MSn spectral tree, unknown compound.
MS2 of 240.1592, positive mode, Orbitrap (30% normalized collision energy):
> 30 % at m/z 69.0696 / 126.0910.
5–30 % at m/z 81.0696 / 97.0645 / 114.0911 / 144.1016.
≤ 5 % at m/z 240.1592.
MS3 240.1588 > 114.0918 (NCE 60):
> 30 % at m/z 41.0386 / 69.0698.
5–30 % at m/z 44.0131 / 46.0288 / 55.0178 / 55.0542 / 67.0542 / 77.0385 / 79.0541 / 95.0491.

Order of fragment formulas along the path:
C13H22NO3+ -(C7H10O2)-> C6H12NO+
Adduct	[M+H]+
Formula	C13H21NO3
Smiles	O=C(O)C1CCC(NC(=O)C2CCCC2)CC1
Name	4-cyclopentaneamidocyclohexane-1-carboxylic acid
